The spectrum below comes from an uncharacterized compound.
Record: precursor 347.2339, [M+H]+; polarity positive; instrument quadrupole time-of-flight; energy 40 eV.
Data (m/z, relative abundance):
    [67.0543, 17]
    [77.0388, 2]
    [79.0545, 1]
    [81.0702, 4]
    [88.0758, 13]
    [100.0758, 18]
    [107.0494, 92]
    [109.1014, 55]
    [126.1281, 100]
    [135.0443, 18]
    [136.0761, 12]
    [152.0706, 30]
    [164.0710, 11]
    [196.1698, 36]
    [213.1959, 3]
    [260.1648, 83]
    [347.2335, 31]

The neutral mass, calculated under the [M+H]+ assumption, is 347.2339 - 1.0073 = 346.2266 Da.
Entry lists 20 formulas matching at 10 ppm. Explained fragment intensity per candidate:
C13H30N8OS +0.9 ppm, 88%
C20H30N2O3 +2.8 ppm, 100%
C15H31ClN6O +5.3 ppm, 79%
C14H31N6O2P +5.8 ppm, 94%
C13H27FN8O2 +7.3 ppm, 94%
Scoring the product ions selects C20H30N2O3 (mass error +2.8 ppm, RDBE 7).
Working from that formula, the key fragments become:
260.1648 C16H22NO2+, loss of morpholine (C4H9NO)
196.1698 C12H22NO+, loss of C8H9NO2
126.1281 C8H16N+, loss of C12H15NO3
109.1014 C8H13+, loss of C12H18N2O3
107.0494 C7H7O+, loss of C13H24N2O2
These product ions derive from O=C(Cc1cccc(O)c1)NCC1(CN2CCOCC2)CCCCC1, molecular formula C20H30N2O3.
